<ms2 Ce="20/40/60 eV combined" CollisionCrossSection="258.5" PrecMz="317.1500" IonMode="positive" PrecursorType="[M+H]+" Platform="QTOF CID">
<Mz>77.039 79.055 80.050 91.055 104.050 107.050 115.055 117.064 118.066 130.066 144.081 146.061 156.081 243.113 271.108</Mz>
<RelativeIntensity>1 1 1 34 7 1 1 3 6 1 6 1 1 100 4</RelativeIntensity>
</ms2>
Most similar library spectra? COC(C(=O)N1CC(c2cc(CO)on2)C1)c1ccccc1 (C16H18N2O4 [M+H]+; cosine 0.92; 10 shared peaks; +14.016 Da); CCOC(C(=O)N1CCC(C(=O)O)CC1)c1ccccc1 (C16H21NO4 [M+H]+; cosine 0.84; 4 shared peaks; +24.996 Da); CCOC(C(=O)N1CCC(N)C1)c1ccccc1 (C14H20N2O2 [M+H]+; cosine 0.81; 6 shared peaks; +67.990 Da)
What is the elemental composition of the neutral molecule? C17H20N2O4
What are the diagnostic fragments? 91.055 = benzyl/tropylium
Elucidated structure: CCOC(C(=O)N1CC(c2cc(CO)on2)C1)c1ccccc1
